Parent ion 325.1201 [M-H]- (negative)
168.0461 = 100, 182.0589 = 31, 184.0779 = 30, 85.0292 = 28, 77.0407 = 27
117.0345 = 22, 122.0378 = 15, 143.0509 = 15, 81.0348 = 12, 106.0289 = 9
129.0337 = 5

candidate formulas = C18H18N2O4 (+2.2 ppm), C16H15FN6O (-5.4 ppm), C12H27N2O2PS2 (+6.8 ppm); 55 CHNOPSFCl formulas within 10 ppm
formula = C18H18N2O4
groups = carboxylic acid, amide, benzene ring, pyrrolidine
smiles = O=C(O)C1CCCN1C(=O)c1nc(-c2ccccc2)oc1C1CC1
instrument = Bruker timsTOF Pro 2
collision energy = 60 eV
ccs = 192.2
